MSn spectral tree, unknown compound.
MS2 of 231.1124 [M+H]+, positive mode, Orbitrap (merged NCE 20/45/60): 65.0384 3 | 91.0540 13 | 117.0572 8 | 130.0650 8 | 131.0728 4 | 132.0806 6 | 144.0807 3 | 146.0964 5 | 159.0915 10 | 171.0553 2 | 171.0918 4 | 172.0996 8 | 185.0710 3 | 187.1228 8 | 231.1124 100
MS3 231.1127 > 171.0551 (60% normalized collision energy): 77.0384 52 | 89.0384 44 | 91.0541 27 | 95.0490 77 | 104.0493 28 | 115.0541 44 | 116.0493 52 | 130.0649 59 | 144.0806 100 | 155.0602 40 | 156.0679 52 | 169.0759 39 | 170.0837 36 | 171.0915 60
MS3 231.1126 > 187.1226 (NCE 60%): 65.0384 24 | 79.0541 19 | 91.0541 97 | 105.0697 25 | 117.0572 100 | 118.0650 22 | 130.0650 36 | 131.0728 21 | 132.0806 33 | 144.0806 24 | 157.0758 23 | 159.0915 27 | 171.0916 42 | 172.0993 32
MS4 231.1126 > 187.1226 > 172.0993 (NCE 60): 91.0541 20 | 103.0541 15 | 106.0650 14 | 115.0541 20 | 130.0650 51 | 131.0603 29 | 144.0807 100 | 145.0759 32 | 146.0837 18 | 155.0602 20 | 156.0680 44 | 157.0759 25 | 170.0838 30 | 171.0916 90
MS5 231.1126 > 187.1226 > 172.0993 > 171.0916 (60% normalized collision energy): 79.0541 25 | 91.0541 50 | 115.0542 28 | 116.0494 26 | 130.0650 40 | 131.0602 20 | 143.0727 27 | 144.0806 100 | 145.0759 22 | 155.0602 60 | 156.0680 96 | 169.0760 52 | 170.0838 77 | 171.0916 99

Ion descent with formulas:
C13H15N2O2+ -(C3H8O)-> C10H7N2O+
C13H15N2O2+ -(CO2)-> C12H15N2+ -(CH3)-> C11H12N2+ -(H)-> C11H11N2+
Provide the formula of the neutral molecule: C13H14N2O2. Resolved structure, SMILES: CCc1c(C(=O)O)cnn1-c1ccc(C)cc1.
